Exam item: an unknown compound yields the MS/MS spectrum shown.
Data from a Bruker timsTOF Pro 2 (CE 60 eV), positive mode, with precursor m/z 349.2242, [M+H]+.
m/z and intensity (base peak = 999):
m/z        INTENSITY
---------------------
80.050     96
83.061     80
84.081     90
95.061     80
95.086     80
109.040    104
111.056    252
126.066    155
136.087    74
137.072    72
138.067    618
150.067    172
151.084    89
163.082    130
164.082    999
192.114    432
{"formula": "C18H28N4O3", "smiles": "CCC1CC(C(=O)NC2CCCN(c3nccn(C)c3=O)C2)CCO1"}
